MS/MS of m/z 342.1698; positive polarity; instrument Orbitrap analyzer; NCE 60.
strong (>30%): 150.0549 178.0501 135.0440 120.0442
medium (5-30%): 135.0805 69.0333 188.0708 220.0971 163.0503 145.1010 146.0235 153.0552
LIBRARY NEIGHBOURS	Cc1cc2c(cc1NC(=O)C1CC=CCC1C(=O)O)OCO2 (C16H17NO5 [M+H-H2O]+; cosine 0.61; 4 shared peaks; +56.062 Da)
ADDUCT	[M+H]+
FORMULA	C20H23NO4
PRECURSOR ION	C20H24NO4+
GROUPS	ester, amide, methoxy, benzene ring
SMILES	COC(=O)c1cccc(NC(=O)CCCOc2ccc(C)cc2C)c1
